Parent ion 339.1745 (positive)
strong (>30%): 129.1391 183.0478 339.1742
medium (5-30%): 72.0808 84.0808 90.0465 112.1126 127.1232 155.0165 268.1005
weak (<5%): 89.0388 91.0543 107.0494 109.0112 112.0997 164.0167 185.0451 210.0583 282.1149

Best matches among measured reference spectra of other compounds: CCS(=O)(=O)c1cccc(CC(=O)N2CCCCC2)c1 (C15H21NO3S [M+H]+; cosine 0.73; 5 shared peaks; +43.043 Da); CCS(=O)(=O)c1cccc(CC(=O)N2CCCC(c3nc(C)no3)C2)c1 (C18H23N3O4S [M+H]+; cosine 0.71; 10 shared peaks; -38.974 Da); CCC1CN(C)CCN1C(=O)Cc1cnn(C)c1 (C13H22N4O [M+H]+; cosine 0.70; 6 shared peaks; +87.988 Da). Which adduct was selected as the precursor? [M+H]+. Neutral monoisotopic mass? 338.1664. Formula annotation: C17H26N2O3S. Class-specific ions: 91.0543 = benzyl/tropylium. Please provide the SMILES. CCS(=O)(=O)c1cccc(CC(=O)N2C(C)CN(C)CC2C)c1. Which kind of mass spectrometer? Bruker timsTOF Pro 2. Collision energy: 20/40/60 eV combined. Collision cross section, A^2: 178.4.
